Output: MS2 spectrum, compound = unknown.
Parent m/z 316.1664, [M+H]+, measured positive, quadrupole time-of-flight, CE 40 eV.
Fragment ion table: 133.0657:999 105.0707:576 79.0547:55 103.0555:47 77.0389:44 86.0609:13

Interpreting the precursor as [M+H]+ gives M = 316.1664 - 1.0073, i.e. 315.1591 Da.
Mass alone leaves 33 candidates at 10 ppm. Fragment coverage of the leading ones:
C10H21N9OS +0.5 ppm, 100%
C14H22FN3O4 -1.0 ppm, 100%
C15H26NO4P -2.6 ppm, 100%
C17H21N3O3 +2.6 ppm, 100%
C12H22ClN7O +5.4 ppm, 100%
Tied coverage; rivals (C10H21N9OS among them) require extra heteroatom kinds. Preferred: C17H21N3O3, +2.6 ppm, RDBE 9.
Top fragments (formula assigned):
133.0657 C9H9O+, loss of C8H13N3O2
105.0707 C8H9+, loss of C9H13N3O3
103.0555 C8H7+, loss of C9H15N3O3
77.0389 C6H5+, loss of C11H17N3O3; phenyl
Observed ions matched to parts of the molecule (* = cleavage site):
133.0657 *C(=O)c1cc(C)cc(C)c1
105.0707 *c1cc(C)cc(C)c1
103.0555 *c1cc(C)cc(C)c1
All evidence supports C17H21N3O3 with the connectivity Cc1cc(C)cc(C(=O)NCC(=O)N(C)c2c(C)noc2C)c1.
